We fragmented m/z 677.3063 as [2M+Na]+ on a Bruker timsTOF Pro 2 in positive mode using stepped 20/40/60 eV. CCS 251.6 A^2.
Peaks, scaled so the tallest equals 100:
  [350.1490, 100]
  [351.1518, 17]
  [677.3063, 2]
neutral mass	327.1583
formula	C18H21N3O3
